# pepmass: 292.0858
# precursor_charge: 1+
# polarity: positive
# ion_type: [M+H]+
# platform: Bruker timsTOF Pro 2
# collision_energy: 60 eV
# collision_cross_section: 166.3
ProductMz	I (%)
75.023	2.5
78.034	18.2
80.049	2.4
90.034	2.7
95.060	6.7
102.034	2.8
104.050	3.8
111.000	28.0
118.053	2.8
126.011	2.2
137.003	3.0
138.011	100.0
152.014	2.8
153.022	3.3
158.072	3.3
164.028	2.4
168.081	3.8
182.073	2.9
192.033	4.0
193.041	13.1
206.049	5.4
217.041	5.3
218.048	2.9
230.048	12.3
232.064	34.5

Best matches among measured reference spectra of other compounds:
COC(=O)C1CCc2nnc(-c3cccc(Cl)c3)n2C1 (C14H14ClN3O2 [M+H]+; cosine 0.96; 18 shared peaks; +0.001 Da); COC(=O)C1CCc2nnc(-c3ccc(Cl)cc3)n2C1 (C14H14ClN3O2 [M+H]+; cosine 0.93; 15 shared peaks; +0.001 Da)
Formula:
C14H14ClN3O2
Which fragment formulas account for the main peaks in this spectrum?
232.064 C12H11ClN3+; 230.048 C12H9ClN3+; 111.000 C6H4Cl+
Compound:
methyl 3-(3-chlorophenyl)-5H,6H,7H,8H-[1,2,4]triazolo[4,3-a]pyridine-7-carboxylate
Structure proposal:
COC(=O)C1CCn2c(nnc2-c2cccc(Cl)c2)C1
